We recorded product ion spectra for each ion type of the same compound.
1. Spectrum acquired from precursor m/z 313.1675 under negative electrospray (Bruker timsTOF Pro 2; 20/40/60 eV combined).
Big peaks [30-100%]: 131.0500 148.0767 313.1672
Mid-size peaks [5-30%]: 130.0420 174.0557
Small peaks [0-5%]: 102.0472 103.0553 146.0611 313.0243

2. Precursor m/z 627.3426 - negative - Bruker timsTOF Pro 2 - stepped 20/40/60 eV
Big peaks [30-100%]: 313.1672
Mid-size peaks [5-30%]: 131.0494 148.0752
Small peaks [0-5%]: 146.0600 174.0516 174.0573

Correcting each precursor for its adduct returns 314.1748 from 313.1675 as [M-H]-; 314.1749 from 627.3426 as [2M-H]-.
- Which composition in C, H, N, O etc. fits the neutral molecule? C17H22N4O2
- Label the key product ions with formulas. from the [M-H]- precursor, 174.0557 C10H8NO2-; 148.0767 C9H10NO-; 131.0500 C9H7O-; 130.0420 C7H4N3-; 103.0553 C8H7-
- Annotated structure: CC(C)Cn1cc(NC(=O)NC2CCc3c(O)cccc32)cn1
- Name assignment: 1-(4-hydroxy-2,3-dihydro-1H-inden-1-yl)-3-[1-(2-methylpropyl)-1H-pyrazol-4-yl]urea
